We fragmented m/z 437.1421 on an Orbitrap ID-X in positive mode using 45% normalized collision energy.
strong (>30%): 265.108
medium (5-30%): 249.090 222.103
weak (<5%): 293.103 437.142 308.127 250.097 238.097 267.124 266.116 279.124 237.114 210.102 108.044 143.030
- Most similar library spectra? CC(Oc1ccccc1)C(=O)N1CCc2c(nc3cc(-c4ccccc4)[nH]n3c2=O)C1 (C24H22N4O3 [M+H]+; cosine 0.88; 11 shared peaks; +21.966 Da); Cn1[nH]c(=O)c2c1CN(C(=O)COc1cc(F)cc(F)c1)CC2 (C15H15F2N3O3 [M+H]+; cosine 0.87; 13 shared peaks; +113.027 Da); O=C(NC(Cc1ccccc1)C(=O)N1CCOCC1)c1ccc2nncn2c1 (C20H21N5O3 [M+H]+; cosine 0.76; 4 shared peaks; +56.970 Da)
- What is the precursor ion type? [M+H]+
- Identify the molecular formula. C23H18F2N4O3
- Which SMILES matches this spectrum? c1(OCC(=O)N2CCc3c(nc4cc(-c5ccccc5)[nH]n4c3=O)C2)ccc(F)c(F)c1
